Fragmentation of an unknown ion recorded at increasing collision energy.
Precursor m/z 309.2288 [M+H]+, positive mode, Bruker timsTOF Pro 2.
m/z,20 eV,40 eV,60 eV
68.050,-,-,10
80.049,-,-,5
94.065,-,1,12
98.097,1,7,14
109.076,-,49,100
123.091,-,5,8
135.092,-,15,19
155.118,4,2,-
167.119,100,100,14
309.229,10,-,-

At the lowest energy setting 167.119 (C9H15N2O+) is the base peak; at the highest, 109.076 (C6H9N2+) is.
1. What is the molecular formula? C16H28N4O2
2. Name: N-{[1-(2-methoxyethyl)-3,5-dimethyl-1H-pyrazol-4-yl]methyl}-2-(3-methylpyrrolidin-1-yl)acetamide
3. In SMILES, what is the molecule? COCCn1nc(C)c(CNC(=O)CN2CCC(C)C2)c1C
